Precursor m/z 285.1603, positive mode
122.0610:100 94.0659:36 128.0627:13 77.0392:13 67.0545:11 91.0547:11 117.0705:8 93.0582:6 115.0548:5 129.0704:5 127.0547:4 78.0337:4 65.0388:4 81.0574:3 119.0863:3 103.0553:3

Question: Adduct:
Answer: [M+H]+
Question: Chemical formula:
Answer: C17H20N2O2
Question: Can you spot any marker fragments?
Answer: 91.0547 = benzyl/tropylium, 77.0392 = phenyl
Question: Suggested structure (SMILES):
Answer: Cc1ccc(C(=O)N2CCc3ccccc3C2CO)n1C
Question: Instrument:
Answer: Bruker timsTOF Pro 2
Question: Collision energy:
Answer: 60 eV
Question: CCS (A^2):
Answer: 165.6
